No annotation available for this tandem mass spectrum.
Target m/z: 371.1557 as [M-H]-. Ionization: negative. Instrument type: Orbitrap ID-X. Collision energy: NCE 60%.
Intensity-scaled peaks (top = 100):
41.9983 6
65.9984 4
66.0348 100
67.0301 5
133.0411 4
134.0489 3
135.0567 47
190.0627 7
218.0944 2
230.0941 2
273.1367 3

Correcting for [M-H]-, the parent compound comes out at 371.1557 + 1.0073 = 372.1630 Da.
Formula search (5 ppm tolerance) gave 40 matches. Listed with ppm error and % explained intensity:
C16H25FN4O3S -0.4 ppm, 100%
C19H24N4O2S +2.6 ppm, 100%
C11H20N10O5 +3.1 ppm, 97%
C15H24N4O7 -4.1 ppm, 97%
Result: C19H24N4O2S (+2.6 ppm, RDBE 10). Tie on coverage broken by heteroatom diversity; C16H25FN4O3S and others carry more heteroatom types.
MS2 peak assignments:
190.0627 C9H8N3O2-, loss of C10H15NS
135.0567 C7H7N2O-, loss of C12H16N2OS
67.0301 C3H3N2-, loss of C16H20N2O2S
66.0348 C4H4N-, loss of C15H19N3O2S
41.9983 CNO-, loss of C18H23N3OS; cyanate
We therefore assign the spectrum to C1(CNC(=O)c2cc(=O)[nH]c(C3CC3)n2)CCN(Cc2cccs2)CC1, a compound of formula C19H24N4O2S.
